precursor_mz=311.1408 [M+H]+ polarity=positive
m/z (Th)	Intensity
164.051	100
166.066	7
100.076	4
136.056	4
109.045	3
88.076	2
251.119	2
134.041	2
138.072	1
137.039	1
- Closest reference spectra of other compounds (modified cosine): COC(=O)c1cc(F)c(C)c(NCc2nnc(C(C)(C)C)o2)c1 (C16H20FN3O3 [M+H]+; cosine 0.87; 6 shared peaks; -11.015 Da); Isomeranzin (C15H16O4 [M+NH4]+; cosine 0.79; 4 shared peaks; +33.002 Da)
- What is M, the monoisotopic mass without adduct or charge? 310.1329
- Which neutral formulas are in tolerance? C15H25ClF2S (+0.5 ppm), C15H19FN2O4 (+2.1 ppm), C15H22ClF3O (+7.7 ppm), C10H17F3N6O2 (-9.6 ppm); 38 CHNOPSFCl formulas within 10 ppm
- What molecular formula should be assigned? C15H19FN2O4
- What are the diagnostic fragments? 109.045 = fluorobenzyl; 100.076 = methylene-morpholinium
- What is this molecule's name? methyl 3-fluoro-4-methyl-5-{[2-(morpholin-4-yl)-2-oxoethyl]amino}benzoate
- Annotation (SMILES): COC(=O)c1cc(F)c(C)c(NCC(=O)N2CCOCC2)c1
- Instrument: Bruker timsTOF Pro 2
- CE: 40 eV
- CCS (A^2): 172.6
